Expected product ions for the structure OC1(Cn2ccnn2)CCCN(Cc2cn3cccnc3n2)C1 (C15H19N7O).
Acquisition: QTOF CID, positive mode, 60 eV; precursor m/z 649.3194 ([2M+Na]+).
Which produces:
**medium (5–30 %)** 195.064 [C9H8N4Na+]; 223.095 [C11H12N4Na+]; 227.130 [C13H15N4+]; 237.111 [C12H14N4Na+]; 250.118; 251.127 [C13H16N4Na+]; 253.104 [C12H14N4NaO+]; 308.149
**tall (> 30 %)** 155.046; 336.155 [C15H19N7NaO+]
Ion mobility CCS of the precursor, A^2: 235.5
